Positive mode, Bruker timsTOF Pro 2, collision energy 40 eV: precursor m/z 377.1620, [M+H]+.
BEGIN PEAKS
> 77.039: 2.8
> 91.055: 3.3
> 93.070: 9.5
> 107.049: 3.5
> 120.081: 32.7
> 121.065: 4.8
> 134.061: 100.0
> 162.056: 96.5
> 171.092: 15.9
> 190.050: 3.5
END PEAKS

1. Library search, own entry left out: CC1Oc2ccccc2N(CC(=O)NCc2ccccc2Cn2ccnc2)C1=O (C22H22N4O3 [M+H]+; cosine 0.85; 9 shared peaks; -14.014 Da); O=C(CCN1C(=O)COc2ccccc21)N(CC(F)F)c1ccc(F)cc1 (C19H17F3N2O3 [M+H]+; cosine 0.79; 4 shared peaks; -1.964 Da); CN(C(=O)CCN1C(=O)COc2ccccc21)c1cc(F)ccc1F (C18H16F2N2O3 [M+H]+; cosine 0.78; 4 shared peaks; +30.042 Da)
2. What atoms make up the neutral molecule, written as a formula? C21H20N4O3
3. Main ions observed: 190.050 C10H8NO3+, 171.092 C11H11N2+, 162.056 C9H8NO2+, 134.061 C8H8NO+, 120.081 C8H10N+, 107.049 C7H7O+, 93.070 C7H9+, 91.055 C7H7+
4. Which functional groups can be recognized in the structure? amide; lactam; benzene ring; pyrazole
5. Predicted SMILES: O=C(CN1C(=O)COc2ccccc21)NCc1ccccc1Cn1cccn1
